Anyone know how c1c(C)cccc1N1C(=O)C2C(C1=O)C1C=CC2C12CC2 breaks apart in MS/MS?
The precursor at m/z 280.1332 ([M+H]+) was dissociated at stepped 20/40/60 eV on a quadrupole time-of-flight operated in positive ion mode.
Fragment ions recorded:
tall [>30%] | 91.055 [C7H7+] 188.071 [C11H10NO2+]
medium [5-30%] | 77.040 [C6H5+] 93.071 [C7H9+] 142.066 [C10H8N+] 146.059 [C9H8NO+] 160.076 [C10H10NO+] 170.061 [C11H8NO+]
short [<5%] | 65.039 [C5H5+] 115.055 [C9H7+] 117.057 [C8H7N+] 132.081 [C9H10N+]
